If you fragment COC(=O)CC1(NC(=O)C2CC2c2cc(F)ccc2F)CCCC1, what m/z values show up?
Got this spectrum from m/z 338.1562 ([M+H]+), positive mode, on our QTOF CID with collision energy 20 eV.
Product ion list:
strong (>30%): 198.073 [C10H10F2NO+] 306.131 [C17H18F2NO2+]
medium (5-30%): 109.066 141.092 [C8H13O2+] 181.047 [C10H7F2O+] 264.121 [C15H16F2NO+] 338.157 [C18H22F2NO3+]
weak (<5%): 81.071 [C6H9+] 84.082 [C5H10N+] 158.118 [C8H16NO2+]
